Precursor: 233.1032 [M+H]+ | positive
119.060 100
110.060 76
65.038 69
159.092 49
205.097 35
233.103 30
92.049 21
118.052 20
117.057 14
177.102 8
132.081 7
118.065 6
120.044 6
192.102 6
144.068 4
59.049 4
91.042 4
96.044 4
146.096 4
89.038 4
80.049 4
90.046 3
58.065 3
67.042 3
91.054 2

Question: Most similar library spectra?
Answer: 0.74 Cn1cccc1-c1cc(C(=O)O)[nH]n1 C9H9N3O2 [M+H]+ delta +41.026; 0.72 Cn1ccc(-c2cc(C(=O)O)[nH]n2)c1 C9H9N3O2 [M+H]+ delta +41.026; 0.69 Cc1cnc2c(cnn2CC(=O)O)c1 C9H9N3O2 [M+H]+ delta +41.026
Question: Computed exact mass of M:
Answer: 232.0960
Question: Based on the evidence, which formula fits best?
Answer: C11H12N4O2
Question: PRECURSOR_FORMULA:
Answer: C11H13N4O2+
Question: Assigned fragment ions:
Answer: 80.049 C5H6N+, 59.049 C3H7O+
Question: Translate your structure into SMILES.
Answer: CC(C)(C(=O)O)n1cc(-c2ccccn2)nn1
Question: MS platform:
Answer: Orbitrap ID-X, MSn scans merged into one pseudo-MS2
Question: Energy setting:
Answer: merged NCE 15/20/40/60
